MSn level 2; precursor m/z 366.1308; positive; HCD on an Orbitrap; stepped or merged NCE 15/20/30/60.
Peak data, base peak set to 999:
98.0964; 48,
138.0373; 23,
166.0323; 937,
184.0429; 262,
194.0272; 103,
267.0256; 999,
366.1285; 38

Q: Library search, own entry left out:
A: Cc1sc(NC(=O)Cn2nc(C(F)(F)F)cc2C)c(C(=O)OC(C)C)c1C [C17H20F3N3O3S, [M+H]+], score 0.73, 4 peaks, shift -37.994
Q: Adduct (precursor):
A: [M+H]+
Q: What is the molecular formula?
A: C17H23N3O2S2
Q: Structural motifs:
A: amide; thioether; thiophene; pyrimidine
Q: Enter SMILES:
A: Cc1sc2nc(SCC(=O)N3CCCCCC3)n(C)c(=O)c2c1C
